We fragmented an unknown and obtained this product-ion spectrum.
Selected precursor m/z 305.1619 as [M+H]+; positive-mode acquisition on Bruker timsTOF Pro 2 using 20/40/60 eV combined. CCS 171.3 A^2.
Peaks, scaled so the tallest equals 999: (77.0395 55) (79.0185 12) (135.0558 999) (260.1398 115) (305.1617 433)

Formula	C15H20N4O3
Smiles	NC(=O)C12CCOCC1CN(C(=O)c1cc3n(n1)CCC3)C2
